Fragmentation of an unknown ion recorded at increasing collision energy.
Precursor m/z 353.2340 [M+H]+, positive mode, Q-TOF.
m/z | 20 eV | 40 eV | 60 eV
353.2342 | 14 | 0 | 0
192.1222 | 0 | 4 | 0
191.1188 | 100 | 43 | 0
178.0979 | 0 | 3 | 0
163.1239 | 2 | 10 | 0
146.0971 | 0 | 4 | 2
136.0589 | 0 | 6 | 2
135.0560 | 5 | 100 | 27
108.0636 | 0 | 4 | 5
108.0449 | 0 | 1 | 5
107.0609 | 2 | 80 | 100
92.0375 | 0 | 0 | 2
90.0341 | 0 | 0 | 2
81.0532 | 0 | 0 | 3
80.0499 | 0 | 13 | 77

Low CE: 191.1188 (C11H15N2O+) most intense. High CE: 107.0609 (C6H7N2+) most intense.
Which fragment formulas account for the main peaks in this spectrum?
191.1188 C11H15N2O+; 135.0560 C7H7N2O+; 107.0609 C6H7N2+
Identify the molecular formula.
C21H28N4O
Structural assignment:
CCC(C)n1ncc(C(=O)N2CCN(C)c3ccccc3C2)c1C1CC1
